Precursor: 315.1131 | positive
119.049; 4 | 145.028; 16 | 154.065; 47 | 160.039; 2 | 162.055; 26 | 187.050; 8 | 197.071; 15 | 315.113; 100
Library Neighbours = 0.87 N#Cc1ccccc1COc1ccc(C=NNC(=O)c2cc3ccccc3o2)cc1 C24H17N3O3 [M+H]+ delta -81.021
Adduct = [M+H]+
Neutral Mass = 314.1055
Formula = C20H14N2O2
Fragments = 197.071 C12H9N2O+, 187.050 C10H7N2O2+, 162.055 C9H8NO2+, 154.065 C11H8N+, 145.028 C9H5O2+
Smiles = c1ccc2cccc(C=NNC(=O)c3cc4ccccc4o3)c2c1
Instrument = Orbitrap ID-X
Collision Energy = NCE 20
